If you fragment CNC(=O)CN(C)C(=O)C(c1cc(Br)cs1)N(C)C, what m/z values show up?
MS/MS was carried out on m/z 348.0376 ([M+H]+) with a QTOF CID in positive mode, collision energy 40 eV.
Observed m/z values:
Mass & Int. \\
274.9859 & 100 \\
203.9490 & 84 \\
276.9791 & 52 \\
219.9617 & 48 \\
217.9633 & 35 \\
174.9215 & 23 \\
Ion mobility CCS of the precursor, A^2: 170.4
